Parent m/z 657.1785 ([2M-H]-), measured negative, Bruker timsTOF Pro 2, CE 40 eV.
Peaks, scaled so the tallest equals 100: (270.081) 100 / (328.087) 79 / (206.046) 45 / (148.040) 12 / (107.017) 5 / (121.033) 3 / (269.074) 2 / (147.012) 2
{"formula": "C14H19NO6S", "smiles": "Cc1cc(OCC(=O)O)ccc1NC(=O)CS(=O)(=O)C(C)C", "name": "2-{3-methyl-4-[2-(propane-2-sulfonyl)acetamido]phenoxy}acetic acid"}
